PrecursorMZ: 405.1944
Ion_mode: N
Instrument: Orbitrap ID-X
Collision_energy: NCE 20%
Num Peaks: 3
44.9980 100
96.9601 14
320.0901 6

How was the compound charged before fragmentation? [M+HCOO]-. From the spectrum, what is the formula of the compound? C19H25FN4O2. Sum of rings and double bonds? 9. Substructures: amide; tertiary amine; benzene ring; piperidine; aryl fluoride. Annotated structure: CC(C)C(=O)NCC1CCCN(Cc2nc(-c3ccc(F)cc3)no2)C1.
